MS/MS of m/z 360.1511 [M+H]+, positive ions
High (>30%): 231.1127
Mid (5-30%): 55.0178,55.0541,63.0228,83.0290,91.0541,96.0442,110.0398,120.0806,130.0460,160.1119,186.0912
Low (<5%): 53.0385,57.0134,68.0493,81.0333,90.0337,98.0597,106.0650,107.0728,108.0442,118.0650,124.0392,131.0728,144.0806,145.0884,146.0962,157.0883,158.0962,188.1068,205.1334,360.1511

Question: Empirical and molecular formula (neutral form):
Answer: C19H19F2N3O2
Question: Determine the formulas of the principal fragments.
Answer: 231.1127 C13H15N2O2+, 130.0460 C6H6F2N+, 55.0541 C4H7+
Question: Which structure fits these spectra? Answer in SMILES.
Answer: Cc1ccc(N2CC(CNC(=O)Nc3c(F)cccc3F)CC2=O)cc1
Question: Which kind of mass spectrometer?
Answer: Orbitrap ID-X, MSn scans merged into one pseudo-MS2
Question: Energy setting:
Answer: NCE 20/30/40/60 merged
